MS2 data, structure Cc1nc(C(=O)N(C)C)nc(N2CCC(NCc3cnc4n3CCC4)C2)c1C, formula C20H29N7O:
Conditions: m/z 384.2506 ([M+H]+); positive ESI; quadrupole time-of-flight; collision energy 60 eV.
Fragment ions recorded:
peaks <- data.frame(mz_values = c(94.0652, 121.0764, 163.0982),
  intensity_values = c(6, 100, 5))
Collision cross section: 185.2
